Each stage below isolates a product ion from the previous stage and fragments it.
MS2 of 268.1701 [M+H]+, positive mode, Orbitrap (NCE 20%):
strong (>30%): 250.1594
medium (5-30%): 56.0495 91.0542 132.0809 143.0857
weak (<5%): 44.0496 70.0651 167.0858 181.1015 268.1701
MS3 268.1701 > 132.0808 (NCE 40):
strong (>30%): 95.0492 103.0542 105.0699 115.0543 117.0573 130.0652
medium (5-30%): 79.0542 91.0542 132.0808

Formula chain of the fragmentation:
C18H22NO+ -(C9H12O)-> C9H10N+
1. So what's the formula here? C18H21NO
2. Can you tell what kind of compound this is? Benzenoids > Benzene and substituted derivatives > Diphenylmethanes
3. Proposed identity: Azacyclonol
4. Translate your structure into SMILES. OC(c1ccccc1)(c1ccccc1)C1CCNCC1
